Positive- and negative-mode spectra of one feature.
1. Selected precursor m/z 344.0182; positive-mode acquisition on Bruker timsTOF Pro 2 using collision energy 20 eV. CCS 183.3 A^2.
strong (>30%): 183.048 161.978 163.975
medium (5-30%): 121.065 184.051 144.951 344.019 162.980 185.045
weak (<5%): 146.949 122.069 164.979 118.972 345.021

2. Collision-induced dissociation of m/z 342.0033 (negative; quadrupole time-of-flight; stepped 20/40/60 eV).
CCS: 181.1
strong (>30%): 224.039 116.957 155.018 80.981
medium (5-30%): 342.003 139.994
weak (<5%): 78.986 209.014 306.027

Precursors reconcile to 343.0109 from 344.0182 as [M+H]+, 343.0106 from 342.0033 as [M-H]-.
formula: C14H14ClNO3S2
fragments: from the [M+H]+ precursor, 183.048 C9H11O2S+, 161.978 C5H5ClNOS+, 144.951 C5H2ClOS+
smiles: CC(NC(=O)c1ccc(Cl)s1)c1ccc(S(C)(=O)=O)cc1
